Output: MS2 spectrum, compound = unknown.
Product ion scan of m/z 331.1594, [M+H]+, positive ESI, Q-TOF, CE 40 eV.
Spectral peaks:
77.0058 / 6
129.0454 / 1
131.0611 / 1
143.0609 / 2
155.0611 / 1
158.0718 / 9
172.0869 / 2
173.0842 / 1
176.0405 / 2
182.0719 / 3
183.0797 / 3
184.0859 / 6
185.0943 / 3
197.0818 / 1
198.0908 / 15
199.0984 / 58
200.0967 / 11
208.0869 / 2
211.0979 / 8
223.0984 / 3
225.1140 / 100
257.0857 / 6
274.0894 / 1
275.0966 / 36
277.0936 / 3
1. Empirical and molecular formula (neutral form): C17H22N4OS
2. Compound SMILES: Cc1cc2nc(NCCS(=O)C(C)(C)C)c3ccccc3n2n1
